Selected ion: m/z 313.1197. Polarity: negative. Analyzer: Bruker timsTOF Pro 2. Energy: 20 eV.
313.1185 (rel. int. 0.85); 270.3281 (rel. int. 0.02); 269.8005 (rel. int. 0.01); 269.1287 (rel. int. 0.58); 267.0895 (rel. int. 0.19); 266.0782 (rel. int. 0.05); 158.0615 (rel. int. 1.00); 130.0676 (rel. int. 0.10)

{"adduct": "[M-H]-", "formula": "C17H18N2O4", "smiles": "c1cc(-c2ocnc2C(=O)N2CCCC(C(=O)O)C2)ccc1C"}
